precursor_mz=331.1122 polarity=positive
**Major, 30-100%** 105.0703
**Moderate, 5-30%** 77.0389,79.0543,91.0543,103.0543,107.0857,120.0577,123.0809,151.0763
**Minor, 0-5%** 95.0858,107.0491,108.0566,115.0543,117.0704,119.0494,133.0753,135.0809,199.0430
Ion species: [M+H]+. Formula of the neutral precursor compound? C17H18N2O3S. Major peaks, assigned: 135.0809 C9H11O+; 123.0809 C8H11O+; 120.0577 C8H8O+; 107.0857 C8H11+; 105.0703 C8H9+; 103.0543 C8H7+; 91.0543 C7H7+; 77.0389 C6H5+. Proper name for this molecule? 1-(2-methoxy-4,5-dimethylbenzenesulfonyl)-2-methyl-1H-1,3-benzodiazole. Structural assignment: COc1cc(C)c(C)cc1S(=O)(=O)n1c(C)nc2ccccc21. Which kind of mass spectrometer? Bruker timsTOF Pro 2. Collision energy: 40 eV. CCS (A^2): 170.4.
